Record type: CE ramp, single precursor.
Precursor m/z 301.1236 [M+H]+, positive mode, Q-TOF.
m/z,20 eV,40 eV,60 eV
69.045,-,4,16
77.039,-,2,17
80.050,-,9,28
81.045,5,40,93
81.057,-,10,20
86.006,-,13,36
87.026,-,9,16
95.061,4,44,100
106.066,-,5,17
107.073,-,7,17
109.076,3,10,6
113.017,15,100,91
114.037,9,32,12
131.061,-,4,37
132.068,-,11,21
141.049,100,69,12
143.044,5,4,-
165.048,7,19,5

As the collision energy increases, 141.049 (C6H9N2S+) gives way to 95.061 (C5H7N2+) as the dominant ion.
Which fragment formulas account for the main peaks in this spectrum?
141.049 C6H9N2S+; 95.061 C5H7N2+; 81.045 C4H5N2+; 80.050 C5H6N+; 77.039 C6H5+; 69.045 C3H5N2+
Which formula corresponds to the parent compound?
C14H16N6S
Structure, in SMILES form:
c1[nH]ncc1CCCSc1nnnn1-c1ccc(C)cc1
Compound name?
1-(4-methylphenyl)-5-{[3-(1H-pyrazol-4-yl)propyl]sulfanyl}-1H-1,2,3,4-tetrazole
